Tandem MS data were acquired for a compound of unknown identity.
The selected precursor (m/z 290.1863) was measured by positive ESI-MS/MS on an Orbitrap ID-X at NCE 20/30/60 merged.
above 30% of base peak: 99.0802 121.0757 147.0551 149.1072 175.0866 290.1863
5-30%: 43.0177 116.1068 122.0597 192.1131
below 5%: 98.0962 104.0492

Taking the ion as [M+H]+, the neutral mass is 290.1863 - 1.0073 = 289.1790 Da.
Formula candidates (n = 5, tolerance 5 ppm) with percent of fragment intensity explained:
C16H23N3O2 0.0 ppm, 100%
C9H23N9S -2.4 ppm, 39%
C11H24ClN7 +2.9 ppm, 42%
C13H24FN3O3 -4.0 ppm, 18%
With C16H23N3O2, the peak at m/z 99.0802 becomes C6H11O+; with C11H24ClN7 it stays unassigned.
Note: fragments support C16H23N3O2 best. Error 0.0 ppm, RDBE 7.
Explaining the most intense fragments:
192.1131 C10H14N3O+, loss of C6H10O
175.0866 C10H11N2O+, loss of C6H13NO
149.1072 C9H13N2+, loss of C7H11NO2
147.0551 C8H7N2O+, loss of C8H17NO
121.0757 C7H9N2+, loss of C9H15NO2
99.0802 C6H11O+, loss of C10H13N3O
43.0177 C2H3O+, loss of C14H21N3O
Substructure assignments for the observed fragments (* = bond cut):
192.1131 *NC(=O)Nc1ccc(C2CCC2)cn1
175.0866 *C(=O)Nc1ccc(C2CCC2)cn1
149.1072 *Nc1ccc(C2CCC2)cn1
99.0802 *C1(C)CCOC1C
The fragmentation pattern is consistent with CC1OCCC1(C)NC(=O)Nc1ccc(C2CCC2)cn1, formula C16H23N3O2.
